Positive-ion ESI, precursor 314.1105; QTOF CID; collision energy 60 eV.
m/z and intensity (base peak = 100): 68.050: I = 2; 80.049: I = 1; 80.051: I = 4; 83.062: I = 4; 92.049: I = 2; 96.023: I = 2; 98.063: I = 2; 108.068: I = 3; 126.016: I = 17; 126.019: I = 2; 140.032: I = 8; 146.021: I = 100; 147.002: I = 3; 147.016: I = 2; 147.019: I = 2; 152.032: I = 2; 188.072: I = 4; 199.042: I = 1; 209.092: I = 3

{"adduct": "[M+H-CH3OH]+", "candidate_formulas": "C15H18F3N3O3 (-1.7 ppm), C11H28N3O3PS2 (-4.4 ppm), C14H23ClF3NO3 (-7.0 ppm), C11H22F2N3O5P (+8.5 ppm), C13H15F4N7 (-8.9 ppm); 66 CHNOPSFCl formulas within 10 ppm", "formula": "C15H18F3N3O3", "precursor_ion": "C14H15F3N3O2+", "fragments": "146.021 C6H3F3N+; 83.062 C4H7N2+", "smiles": "FC(F)(F)c1cccnc1C(=O)N1CCCC1(COC)C(=O)NC"}
